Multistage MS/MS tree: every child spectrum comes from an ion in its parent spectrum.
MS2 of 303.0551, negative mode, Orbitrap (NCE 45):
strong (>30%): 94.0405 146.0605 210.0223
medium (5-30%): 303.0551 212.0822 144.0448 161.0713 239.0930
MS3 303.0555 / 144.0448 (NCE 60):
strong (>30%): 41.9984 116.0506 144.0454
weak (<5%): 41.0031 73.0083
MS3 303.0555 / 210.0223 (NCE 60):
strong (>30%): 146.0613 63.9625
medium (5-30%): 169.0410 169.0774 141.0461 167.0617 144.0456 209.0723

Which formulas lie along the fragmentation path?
C13H11N4O3S-, minus C4H3N3 gives C9H8NO3S-
Adduct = [M-H]-
Formula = C13H12N4O3S
Smiles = O=C1CCc2cc(S(=O)(=O)Nc3cccnn3)ccc2N1
